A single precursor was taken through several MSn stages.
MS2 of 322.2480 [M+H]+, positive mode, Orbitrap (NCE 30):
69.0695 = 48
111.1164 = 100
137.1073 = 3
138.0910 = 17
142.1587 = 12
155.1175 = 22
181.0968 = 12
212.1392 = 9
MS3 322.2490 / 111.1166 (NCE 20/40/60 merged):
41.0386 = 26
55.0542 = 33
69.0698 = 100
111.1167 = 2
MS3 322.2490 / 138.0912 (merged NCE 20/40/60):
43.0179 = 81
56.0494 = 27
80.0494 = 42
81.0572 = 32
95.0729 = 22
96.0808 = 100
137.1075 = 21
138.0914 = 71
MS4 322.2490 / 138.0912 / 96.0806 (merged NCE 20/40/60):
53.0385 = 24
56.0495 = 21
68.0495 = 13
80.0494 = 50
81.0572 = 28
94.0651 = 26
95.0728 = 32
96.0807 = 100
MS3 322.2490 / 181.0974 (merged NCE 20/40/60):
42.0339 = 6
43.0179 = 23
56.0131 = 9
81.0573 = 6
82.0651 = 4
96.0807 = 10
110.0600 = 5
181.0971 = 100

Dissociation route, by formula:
C18H32N3O2+, minus C10H17N3O2 gives C8H15+
C18H32N3O2+, minus C10H20N2O gives C8H12NO+, minus C2H2O gives C6H10N+
C18H32N3O2+, minus C9H19N gives C9H13N2O2+
{"formula": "C18H31N3O2", "smiles": "Cc1noc(C)c1C(C)CNC(=O)N(C)C1CCC(C)(C)CC1"}
